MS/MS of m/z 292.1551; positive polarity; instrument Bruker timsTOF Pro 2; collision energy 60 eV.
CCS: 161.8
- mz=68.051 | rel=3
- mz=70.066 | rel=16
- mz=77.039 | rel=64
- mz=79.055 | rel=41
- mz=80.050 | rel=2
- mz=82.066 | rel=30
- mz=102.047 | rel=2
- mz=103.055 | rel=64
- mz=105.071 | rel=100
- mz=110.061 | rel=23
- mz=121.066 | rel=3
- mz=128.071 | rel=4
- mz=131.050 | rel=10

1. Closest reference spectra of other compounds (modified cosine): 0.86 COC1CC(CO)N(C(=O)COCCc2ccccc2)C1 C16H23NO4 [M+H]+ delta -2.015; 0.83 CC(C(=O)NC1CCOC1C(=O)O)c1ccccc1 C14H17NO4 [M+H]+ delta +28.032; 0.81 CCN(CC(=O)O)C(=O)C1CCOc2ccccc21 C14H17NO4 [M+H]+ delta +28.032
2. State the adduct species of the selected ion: [M+H]+
3. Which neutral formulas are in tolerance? C17H17N5 (-2.0 ppm), C16H21NO4 (+2.6 ppm), C14H26FNS2 (-4.3 ppm); 18 CHNOPSFCl formulas within 10 ppm
4. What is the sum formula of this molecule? C16H21NO4
5. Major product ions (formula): 105.071 C8H9+, 103.055 C8H7+, 77.039 C6H5+
6. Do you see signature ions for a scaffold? 77.039 = phenyl; 70.066 = pyrrolinium (proline/pyrrolidine immonium)
7. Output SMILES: COCc1cccc(CC(=O)N2CCCC2CC(=O)O)c1
